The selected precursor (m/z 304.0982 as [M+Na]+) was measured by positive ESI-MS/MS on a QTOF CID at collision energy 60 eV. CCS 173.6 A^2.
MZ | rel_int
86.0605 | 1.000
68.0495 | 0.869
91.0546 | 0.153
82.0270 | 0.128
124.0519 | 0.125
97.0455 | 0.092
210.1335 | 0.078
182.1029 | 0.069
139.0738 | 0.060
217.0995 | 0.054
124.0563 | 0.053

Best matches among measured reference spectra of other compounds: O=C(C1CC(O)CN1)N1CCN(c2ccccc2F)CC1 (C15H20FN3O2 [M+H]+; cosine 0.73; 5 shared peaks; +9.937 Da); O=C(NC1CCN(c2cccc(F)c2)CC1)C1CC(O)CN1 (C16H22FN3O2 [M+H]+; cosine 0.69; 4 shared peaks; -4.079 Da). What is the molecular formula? C14H19NO3S. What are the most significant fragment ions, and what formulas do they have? 91.0546 C7H7+; 86.0605 C4H8NO+; 68.0495 C4H6N+. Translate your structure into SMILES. Cc1ccc(S(=O)(=O)CCNC(=O)C2CC2)cc1C.
